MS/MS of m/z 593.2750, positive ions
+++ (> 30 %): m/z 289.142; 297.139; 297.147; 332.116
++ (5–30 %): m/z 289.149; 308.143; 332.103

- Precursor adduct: [2M+H]+
- Molecular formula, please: C15H18F2N2O2
- MS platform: Bruker timsTOF Pro 2
- Energy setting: 20 eV
- CCS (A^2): 227.3
